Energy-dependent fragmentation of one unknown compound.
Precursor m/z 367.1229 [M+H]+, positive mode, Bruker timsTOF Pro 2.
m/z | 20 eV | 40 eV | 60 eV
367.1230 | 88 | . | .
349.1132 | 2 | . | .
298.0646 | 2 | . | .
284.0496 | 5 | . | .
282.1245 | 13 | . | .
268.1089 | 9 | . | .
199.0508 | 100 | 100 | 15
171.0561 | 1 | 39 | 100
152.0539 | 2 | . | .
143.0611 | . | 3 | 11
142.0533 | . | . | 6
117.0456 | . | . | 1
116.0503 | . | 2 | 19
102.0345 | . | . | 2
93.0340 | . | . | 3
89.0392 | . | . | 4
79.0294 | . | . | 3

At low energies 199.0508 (C11H7N2O2+) dominates the spectrum; 171.0561 (C10H7N2O+) does so at high energies.
Fragments: 282.1245 C16H16N3O2+, 199.0508 C11H7N2O2+, 171.0561 C10H7N2O+, 143.0611 C9H7N2+, 116.0503 C8H6N+
Formula: C19H18N4O2S
Smiles: O=C(c1cccc(Oc2cnccn2)c1)N1CCCCC1c1nccs1
Name: 2-{3-[2-(1,3-thiazol-2-yl)piperidine-1-carbonyl]phenoxy}pyrazine
